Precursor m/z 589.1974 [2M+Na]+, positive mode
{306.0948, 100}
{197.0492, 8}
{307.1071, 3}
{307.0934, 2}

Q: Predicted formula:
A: C14H18FNO2S
Q: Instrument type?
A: Bruker timsTOF Pro 2
Q: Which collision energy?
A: 20 eV
Q: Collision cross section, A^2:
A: 241.2
